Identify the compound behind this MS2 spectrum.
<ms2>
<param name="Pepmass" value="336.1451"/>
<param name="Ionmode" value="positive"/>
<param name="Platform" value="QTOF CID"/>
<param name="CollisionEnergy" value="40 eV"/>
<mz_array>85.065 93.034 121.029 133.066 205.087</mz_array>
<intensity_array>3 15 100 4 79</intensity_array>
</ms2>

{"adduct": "[M+H]+", "formula": "C17H21NO6", "smiles": "O=C(O)C1CN(C(=O)c2cccc(OCC3CCCO3)c2)CCO1"}
